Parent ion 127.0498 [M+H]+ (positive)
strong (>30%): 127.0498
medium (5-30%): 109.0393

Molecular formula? C5H6N2O2. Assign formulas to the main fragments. 109.0393 C5H5N2O+. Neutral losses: H2O (water) to 109.0393. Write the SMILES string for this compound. C(=O)(O)c1cc(C)[nH]n1. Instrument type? Orbitrap ID-X. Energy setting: NCE 20.
